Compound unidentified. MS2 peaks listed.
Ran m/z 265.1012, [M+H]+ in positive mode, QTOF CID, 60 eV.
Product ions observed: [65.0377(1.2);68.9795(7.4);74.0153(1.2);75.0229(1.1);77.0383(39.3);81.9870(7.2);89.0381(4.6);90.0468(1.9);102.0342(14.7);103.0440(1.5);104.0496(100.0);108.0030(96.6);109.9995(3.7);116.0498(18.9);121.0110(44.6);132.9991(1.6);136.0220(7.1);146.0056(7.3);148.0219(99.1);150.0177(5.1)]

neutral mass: 264.0932
diagnostic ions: 77.0383 = phenyl
formula: C13H16N2O2S
groups: amide; benzene ring; thiazole
name: 2-[(1,3-benzothiazol-2-yl)methoxy]-N-(propan-2-yl)acetamide
smiles: CC(C)NC(=O)COCc1nc2ccccc2s1
